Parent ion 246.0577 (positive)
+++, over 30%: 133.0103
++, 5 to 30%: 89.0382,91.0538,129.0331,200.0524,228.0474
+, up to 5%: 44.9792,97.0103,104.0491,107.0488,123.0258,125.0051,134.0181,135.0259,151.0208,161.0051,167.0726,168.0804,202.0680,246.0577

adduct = [M+H]+
candidate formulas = C10H9F2NO4 (+1.9 ppm), C13H11NO2S (-2.6 ppm), C7H14Cl2FN3O (+2.6 ppm), C7H10F3NO5 (-2.8 ppm), C6H8FN7OS (+3.7 ppm); 10 CHNOPSFCl formulas within 5 ppm
formula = C13H11NO2S
fragments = 228.0474 C13H10NOS+, 200.0524 C12H10NS+
smiles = O=C(O)c1sc(C2CC2)nc1-c1ccccc1
name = 2-cyclopropyl-4-phenyl-1,3-thiazole-5-carboxylic acid
instrument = Orbitrap ID-X
collision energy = NCE 45%
